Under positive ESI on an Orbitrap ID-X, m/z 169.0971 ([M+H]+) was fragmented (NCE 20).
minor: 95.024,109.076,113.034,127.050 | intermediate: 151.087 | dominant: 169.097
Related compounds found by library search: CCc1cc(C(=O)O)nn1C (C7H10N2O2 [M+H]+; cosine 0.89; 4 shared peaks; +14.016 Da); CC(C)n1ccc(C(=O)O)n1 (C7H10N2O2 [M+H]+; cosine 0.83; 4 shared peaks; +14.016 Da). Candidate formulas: C8H12N2O2 (-0.3 ppm). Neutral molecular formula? C8H12N2O2. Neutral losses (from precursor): H2O (water) to 151.087. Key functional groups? carboxylic acid; imidazole. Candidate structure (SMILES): CC(C)(C)c1[nH]cnc1C(=O)O.
